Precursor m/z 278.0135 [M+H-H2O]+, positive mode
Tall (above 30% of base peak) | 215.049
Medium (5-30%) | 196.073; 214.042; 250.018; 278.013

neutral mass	295.0167
formula	C14H11Cl2NO2
precursor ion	C14H10Cl2NO+
fragments	250.018 C13H10Cl2N+, 215.049 C13H10ClN+, 214.042 C13H9ClN+
class	Benzene and substituted derivatives / Halobenzenes
groups	carboxylic acid; aniline nitrogen; benzene ring; aryl chloride
smiles	O=C(O)Cc1ccccc1Nc1c(Cl)cccc1Cl
name	diclofenac
instrument	Orbitrap ID-X
collision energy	NCE 20%
